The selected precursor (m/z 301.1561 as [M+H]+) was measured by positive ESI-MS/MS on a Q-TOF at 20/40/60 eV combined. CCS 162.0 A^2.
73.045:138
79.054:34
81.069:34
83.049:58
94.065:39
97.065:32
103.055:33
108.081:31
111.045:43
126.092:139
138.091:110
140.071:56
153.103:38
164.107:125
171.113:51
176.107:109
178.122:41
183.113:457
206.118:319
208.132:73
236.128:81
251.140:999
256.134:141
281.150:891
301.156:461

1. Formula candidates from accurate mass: C14H21FN2O4 (+1.0 ppm), C15H22F2N2S (+5.5 ppm), C12H26F2N2S2 (-5.7 ppm); 32 CHNOPSFCl formulas within 10 ppm
2. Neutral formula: C14H21FN2O4
3. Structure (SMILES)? NC(=O)C12CCOCC1CN(C(=O)C1(F)CCOCC1)C2
4. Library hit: (3aR,7aR)-2-(4-fluorooxane-4-carbonyl)-octahydropyrano[3,4-c]pyrrole-7a-carboxamide
